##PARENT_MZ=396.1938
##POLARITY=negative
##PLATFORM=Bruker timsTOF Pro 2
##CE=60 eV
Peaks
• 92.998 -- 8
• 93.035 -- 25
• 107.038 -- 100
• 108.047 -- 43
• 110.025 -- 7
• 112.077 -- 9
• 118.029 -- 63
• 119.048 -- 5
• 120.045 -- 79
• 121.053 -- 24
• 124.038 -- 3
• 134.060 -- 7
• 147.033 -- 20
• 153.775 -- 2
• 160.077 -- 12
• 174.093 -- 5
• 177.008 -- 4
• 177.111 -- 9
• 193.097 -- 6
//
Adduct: [M-H]-
Formula: C22H27N3O4
Smiles: CC1(C)CN(CC(=O)NC2CCN(C(=O)c3ccco3)CC2)c2ccccc2O1
